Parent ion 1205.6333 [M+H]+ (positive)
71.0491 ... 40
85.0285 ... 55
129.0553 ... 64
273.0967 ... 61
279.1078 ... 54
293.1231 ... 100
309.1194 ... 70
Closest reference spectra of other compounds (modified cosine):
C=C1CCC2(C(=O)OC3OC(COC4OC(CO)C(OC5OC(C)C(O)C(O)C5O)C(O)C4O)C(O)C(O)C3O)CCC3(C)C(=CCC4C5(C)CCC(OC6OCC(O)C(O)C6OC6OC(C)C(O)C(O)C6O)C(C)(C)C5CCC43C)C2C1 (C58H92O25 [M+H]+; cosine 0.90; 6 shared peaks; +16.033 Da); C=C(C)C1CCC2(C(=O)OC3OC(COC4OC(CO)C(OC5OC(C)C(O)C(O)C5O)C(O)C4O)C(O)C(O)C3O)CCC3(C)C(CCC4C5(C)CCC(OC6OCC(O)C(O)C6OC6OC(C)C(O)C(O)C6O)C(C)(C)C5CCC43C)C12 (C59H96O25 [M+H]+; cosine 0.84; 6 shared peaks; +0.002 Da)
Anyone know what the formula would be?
C59H96O25
Q: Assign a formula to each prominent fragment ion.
309.1194 C12H21O9+; 293.1231 C12H21O8+; 273.0967 C12H17O7+; 129.0553 C6H9O3+; 85.0285 C4H5O2+
Where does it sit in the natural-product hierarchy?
Terpenoids; Triterpenoids
Groups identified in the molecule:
ester; alcohol; glycoside
Can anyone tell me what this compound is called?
Hederasaponin B
Give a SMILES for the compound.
CC1OC(OC2C(CO)OC(OCC3OC(OC(=O)C45CCC(C)(C)CC4C4=CCC6C7(C)CCC(OC8OCC(O)C(O)C8OC8OC(C)C(O)C(O)C8O)C(C)(C)C7CCC6(C)C4(C)CC5)C(O)C(O)C3O)C(O)C2O)C(O)C(O)C1O
Known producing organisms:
Hedera helix, Eleutherococcus senticosus and others
Instrument:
Orbitrap ID-X, MSn scans merged into one pseudo-MS2
Which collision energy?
merged NCE 15/20/40/60
